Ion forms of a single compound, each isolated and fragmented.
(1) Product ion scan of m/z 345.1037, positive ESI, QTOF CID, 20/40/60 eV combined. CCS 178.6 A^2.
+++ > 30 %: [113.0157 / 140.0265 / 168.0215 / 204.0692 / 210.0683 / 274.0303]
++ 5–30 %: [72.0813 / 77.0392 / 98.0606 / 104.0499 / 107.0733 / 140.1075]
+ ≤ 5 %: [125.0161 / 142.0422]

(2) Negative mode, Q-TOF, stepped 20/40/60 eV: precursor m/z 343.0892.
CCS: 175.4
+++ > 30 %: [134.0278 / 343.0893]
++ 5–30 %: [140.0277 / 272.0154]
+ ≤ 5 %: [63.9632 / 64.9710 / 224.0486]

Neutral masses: 344.0964 from 345.1037 as [M+H]+, 344.0965 from 343.0892 as [M-H]-.
Q: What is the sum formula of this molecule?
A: C15H21ClN2O3S
Q: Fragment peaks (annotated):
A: from the [M-H]- precursor, 272.0154 C11H11ClNO3S-, 140.0277 C7H7ClN-, 134.0278 C4H8NO2S-, 64.9710 HO2S-, 63.9632 O2S-
Q: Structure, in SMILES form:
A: Cc1ccc(Cl)c(NC(=O)CCCS(=O)(=O)N2CCCC2)c1
